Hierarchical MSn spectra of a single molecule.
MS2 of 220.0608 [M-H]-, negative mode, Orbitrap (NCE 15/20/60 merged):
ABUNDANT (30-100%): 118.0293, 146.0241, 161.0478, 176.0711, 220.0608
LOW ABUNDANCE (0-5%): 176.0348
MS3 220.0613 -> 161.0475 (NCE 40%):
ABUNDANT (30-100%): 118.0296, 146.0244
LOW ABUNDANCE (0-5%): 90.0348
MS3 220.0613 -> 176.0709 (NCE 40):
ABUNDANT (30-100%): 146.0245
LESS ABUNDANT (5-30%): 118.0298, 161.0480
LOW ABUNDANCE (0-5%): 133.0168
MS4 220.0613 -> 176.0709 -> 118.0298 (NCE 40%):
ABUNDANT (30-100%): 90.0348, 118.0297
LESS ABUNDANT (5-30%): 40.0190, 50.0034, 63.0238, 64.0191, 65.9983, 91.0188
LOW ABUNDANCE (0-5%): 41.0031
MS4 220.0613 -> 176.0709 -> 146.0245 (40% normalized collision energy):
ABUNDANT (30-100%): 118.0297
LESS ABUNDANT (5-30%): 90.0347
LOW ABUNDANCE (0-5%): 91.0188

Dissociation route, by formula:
C11H10NO4- -(C2H3O2)-> C9H7NO2-
C11H10NO4- -(CO2)-> C10H10NO2- -(C3H6O)-> C7H4NO-
C11H10NO4- -(CO2)-> C10H10NO2- -(C2H6)-> C8H4NO2-
State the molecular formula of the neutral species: C11H11NO4. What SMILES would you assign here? COc1cc(OC)c2[nH]c(C(=O)O)cc2c1.
